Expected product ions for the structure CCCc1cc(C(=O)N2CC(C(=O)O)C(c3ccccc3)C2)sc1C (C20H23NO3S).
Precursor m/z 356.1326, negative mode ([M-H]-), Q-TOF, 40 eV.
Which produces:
115.056	53
117.071	999
139.059	309
Ion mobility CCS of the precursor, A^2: 198.2
